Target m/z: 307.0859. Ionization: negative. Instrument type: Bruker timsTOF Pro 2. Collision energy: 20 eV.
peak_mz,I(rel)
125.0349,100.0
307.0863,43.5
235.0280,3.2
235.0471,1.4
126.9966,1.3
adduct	[M-H]-
candidate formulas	C12H20O7S (+0.7 ppm), C15H17ClN2O3 (+1.3 ppm), C10H17ClF4N2O2 (+5.5 ppm); 55 CHNOPSFCl formulas within 10 ppm
formula	C15H17ClN2O3
fragments	235.0280 C11H8ClN2O2-, 125.0349 C5H5N2O2-
smiles	NC(=O)C1(NC(=O)c2c(Cl)cccc2OCC2CC2)CC1
